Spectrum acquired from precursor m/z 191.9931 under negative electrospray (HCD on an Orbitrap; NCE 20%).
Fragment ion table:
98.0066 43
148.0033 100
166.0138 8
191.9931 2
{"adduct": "[M-H]-", "candidate_formulas": "C6H5F2NO2S (-2.7 ppm), C9H4FNOS (+3.2 ppm), C8H3NO5 (-3.9 ppm)", "formula": "C6H5F2NO2S", "precursor_ion": "C6H4F2NO2S-", "groups": "carboxylic acid, thiazole", "smiles": "Cc1csc(C(F)(F)C(=O)O)n1"}
